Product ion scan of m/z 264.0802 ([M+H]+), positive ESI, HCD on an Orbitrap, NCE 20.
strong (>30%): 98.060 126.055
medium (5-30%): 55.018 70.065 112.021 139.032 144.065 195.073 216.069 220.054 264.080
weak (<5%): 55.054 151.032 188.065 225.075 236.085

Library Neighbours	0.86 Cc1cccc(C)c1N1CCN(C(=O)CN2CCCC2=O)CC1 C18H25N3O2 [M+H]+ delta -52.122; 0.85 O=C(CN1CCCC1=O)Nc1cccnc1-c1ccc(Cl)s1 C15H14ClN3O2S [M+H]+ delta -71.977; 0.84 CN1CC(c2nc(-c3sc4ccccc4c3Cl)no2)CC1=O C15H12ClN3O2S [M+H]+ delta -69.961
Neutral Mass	263.0728
Formula	C12H13N3O2S
Fragments	139.032 C6H7N2S+; 98.060 C5H8NO+; 70.065 C4H8N+
Smiles	Cc1ccsc1-c1noc(C2CCC(=O)NC2)n1
